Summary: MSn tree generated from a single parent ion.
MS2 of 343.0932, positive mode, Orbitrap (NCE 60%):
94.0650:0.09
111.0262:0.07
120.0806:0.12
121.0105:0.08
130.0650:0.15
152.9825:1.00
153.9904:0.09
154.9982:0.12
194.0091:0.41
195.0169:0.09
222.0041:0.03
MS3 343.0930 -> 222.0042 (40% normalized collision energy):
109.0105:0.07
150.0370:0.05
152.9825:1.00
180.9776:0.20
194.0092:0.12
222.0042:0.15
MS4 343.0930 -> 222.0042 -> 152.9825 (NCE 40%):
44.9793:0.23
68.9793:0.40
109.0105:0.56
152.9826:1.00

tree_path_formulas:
C18H19N2OS2+ -(C8H11N)-> C10H8NOS2+
How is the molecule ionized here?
[M+H]+
Best-fit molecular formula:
C18H18N2OS2
Which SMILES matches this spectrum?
CCc1ccccc1NC(=O)Cc1sc(C)nc1-c1cccs1
